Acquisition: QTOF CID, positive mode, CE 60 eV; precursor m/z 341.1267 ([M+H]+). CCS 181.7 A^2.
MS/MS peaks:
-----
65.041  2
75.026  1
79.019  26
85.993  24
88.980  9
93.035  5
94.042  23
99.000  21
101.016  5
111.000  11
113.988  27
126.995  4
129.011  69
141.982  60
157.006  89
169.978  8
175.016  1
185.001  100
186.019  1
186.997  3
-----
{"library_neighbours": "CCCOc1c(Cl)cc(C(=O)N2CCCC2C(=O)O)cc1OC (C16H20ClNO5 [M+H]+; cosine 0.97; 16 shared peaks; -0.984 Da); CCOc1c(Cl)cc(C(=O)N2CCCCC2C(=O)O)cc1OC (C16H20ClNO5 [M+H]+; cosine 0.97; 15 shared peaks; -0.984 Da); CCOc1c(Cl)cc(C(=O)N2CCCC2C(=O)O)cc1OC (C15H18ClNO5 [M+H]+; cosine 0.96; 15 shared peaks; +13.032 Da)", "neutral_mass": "340.1190", "formula": "C16H21ClN2O4", "fragments": "185.001 C8H6ClO3+; 157.006 C7H6ClO2+; 129.011 C6H6ClO+; 111.000 C6H4Cl+; 79.019 C5H3O+", "smiles": "O(C)c1cc(C(=O)N2CC(C)C(C(N)=O)C2)cc(Cl)c1OCC"}
